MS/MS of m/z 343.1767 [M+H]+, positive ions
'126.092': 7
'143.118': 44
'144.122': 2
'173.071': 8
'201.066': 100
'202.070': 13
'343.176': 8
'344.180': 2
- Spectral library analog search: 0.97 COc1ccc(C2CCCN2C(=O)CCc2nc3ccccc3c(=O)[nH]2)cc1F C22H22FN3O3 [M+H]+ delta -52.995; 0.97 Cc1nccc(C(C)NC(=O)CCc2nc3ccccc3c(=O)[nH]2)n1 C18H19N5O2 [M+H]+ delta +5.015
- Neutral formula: C18H22N4O3
- Which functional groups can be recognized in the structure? amide; lactam; nitrile; pyridine
- Translate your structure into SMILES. N#Cc1c2c(cn(CC(=O)NCCCN3CCCC3=O)c1=O)CCC2
- Instrument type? Bruker timsTOF Pro 2
- Collision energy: 20 eV
- CCS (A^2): 178.9
